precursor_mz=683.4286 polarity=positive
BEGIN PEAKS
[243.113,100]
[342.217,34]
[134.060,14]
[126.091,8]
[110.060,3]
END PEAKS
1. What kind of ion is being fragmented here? [2M+H]+
2. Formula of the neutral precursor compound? C20H27N3O2
3. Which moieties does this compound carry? amide; aniline nitrogen; benzene ring; piperidine
4. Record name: N-[(3,5-dimethyl-1,2-oxazol-4-yl)methyl]-2-methyl-4-(2-methylpiperidine-1-carbonyl)aniline
5. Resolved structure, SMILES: Cc1cc(C(=O)N2CCCCC2C)ccc1NCc1c(C)noc1C
6. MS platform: Bruker timsTOF Pro 2
7. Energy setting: 60 eV
8. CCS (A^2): 261.6
